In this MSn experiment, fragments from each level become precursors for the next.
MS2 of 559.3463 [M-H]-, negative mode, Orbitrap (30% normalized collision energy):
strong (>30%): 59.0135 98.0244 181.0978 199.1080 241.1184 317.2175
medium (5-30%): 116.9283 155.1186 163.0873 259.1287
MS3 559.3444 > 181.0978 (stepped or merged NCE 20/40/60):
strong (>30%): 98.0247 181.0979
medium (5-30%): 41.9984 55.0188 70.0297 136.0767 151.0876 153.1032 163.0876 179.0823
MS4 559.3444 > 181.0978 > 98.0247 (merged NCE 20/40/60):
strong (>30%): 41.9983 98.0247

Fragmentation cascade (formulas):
C25H47N6O8- -(C16H34N4O6)-> C9H13N2O2- -(C5H9N)-> C4H4NO2-
- What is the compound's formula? C25H48N6O8
- Canonical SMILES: CC(=O)N(O)CCCCCNC(=O)CCC(=O)N(O)CCCCCNC(=O)CCC(=O)N(O)CCCCCN
- Identity: deferoxamine
- Dominant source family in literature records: Streptomycetaceae
